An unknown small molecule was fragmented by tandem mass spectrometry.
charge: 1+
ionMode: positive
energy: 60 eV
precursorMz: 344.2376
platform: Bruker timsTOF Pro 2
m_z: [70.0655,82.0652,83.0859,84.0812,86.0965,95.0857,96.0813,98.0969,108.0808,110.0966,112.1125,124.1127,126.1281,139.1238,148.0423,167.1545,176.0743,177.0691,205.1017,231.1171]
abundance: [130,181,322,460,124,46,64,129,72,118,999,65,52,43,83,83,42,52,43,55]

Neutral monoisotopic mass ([M+H]+): 344.2376 - 1.0073 = 343.2303 Da
Considering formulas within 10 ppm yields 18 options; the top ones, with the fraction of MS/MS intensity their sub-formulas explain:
C15H27F2N7 +2.1 ppm, 97%
C17H33N3O2S +2.8 ppm, 99%
C14H29N7O3 -8.3 ppm, 91%
C17H30FN3O3 +9.3 ppm, 91%
Consensus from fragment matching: C17H33N3O2S (+2.8 ppm error, RDBE 3).
Assign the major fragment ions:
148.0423 C5H10NO2S+, loss of C12H24N2
112.1125 C7H14N+, loss of C10H20N2O2S
110.0966 C7H12N+, loss of C10H22N2O2S
98.0969 C6H12N+, loss of C11H22N2O2S
86.0965 C5H12N+, loss of C12H22N2O2S
84.0812 C5H10N+, loss of C12H24N2O2S; tetrahydropyridinium (piperidine type)
83.0859 C6H11+, loss of C11H23N3O2S
82.0652 C5H8N+, loss of C12H26N2O2S
70.0655 C4H8N+, loss of C13H26N2O2S
Thus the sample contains 1'-[(3,5-dimethylpiperidin-1-yl)sulfonyl]-1,4'-bipiperidine (C17H33N3O2S), drawn as CC1CC(C)CN(S(=O)(=O)N2CCC(N3CCCCC3)CC2)C1.
